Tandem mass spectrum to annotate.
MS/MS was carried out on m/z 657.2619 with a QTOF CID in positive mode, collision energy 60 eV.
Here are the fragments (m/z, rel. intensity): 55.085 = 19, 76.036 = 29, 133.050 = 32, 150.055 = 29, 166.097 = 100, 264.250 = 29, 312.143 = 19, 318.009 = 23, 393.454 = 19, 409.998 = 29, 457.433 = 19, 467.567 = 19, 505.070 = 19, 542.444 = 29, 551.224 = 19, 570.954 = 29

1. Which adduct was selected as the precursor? [2M+Na]+
2. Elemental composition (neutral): C14H21F2N3OS
3. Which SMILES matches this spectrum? CC1CCCN(C(=O)Cc2csc(NCC(F)F)n2)C1C
